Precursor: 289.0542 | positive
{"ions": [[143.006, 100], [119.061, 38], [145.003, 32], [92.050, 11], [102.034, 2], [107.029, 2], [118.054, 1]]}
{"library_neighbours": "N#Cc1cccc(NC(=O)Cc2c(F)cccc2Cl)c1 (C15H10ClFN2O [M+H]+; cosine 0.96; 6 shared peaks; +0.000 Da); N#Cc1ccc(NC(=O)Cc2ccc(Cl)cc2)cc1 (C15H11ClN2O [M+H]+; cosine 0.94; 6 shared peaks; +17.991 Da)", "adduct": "[M+H]+", "formula": "C15H10ClFN2O", "precursor_ion": "C15H11ClFN2O+", "smiles": "N#Cc1ccc(NC(=O)Cc2c(F)cccc2Cl)cc1", "name": "2-(2-chloro-6-fluorophenyl)-N-(4-cyanophenyl)acetamide", "instrument": "Bruker timsTOF Pro 2", "collision_energy": "40 eV", "ccs": "166.5"}
